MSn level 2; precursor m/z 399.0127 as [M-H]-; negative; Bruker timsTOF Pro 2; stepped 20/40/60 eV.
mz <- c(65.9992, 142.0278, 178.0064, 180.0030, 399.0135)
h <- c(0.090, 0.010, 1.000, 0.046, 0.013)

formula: C18H10ClFN4O2S
smiles: O=C(Nc1nc(-c2ccc(F)cc2)ns1)c1cc(-c2ccccc2Cl)on1
